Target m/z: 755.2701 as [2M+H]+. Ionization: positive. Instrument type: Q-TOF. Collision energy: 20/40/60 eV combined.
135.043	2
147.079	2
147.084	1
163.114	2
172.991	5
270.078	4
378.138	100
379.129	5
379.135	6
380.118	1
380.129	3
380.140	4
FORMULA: C19H23NO5S
GROUPS: amide, sulfone, methoxy, benzene ring, piperidine, furan
SMILES: c1cc(S(C)(=O)=O)oc1C(=O)N1CCC(Cc2ccc(OC)cc2)CC1
